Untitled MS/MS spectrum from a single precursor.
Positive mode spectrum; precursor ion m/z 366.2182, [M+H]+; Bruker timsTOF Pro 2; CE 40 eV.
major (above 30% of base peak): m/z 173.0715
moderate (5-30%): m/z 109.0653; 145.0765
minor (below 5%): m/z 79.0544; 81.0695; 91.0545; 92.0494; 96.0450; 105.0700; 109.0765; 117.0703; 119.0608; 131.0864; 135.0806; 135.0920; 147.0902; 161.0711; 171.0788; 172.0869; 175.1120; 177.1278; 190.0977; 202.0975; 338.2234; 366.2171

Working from [M+H]+: M = 366.2182 - 1.0073 = 365.2109 Da.
Even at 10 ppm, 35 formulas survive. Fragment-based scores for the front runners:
C19H28FN3O3 -1.5 ppm, 100%
C22H27N3O2 +1.6 ppm, 98%
C15H24FN9O +5.9 ppm, 98%
C19H31N3O2S -7.6 ppm, 97%
Candidate C22H27N3O2 preferred (+1.6 ppm, RDBE 11); candidates such as C19H28FN3O3 achieve the same coverage only with more heteroatom kinds.
Subformula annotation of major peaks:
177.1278 C12H17O+, loss of C10H11N3O
173.0715 C10H9N2O+, loss of C12H19NO
147.0902 C9H11N2+, loss of C13H17NO2
145.0765 C9H9N2+, loss of C13H19NO2
109.0653 C7H9O+, loss of C15H19N3O
Which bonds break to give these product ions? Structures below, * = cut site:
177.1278 *CCCCCC(*)c1ccc(CC)o1
173.0715 *Cc1cc(=O)n2ccc(C)cc2n1
109.0653 *C(*)c1ccc(CC)o1
Correct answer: CCc1ccc(C2CCCCCN2Cc2cc(=O)n3ccc(C)cc3n2)o1 with formula C22H27N3O2
